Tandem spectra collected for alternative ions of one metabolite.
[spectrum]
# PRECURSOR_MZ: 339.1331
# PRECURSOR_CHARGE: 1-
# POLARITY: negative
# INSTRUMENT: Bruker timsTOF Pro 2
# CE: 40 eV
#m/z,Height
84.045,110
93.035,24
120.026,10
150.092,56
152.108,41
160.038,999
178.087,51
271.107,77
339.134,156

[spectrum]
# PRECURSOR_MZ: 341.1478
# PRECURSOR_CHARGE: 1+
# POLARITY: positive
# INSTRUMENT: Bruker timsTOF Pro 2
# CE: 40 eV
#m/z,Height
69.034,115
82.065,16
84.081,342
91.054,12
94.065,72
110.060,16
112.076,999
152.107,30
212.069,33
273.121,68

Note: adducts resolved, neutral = 340.1404 from 339.1331 as [M-H]-, 340.1405 from 341.1478 as [M+H]+.
1. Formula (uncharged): C17H19F3N2O2
2. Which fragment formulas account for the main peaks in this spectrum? from the [M-H]- precursor, 271.107 C13H14F3N2O-; 178.087 C10H12NO2-; 160.038 C7H5F3N-; 150.092 C9H12NO-; 84.045 C4H6NO-
3. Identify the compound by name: 1-cyclopropanecarbonyl-N-[3-(trifluoromethyl)phenyl]piperidine-4-carboxamide
4. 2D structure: FC(F)(F)c1cccc(NC(=O)C2CCN(C(=O)C3CC3)CC2)c1
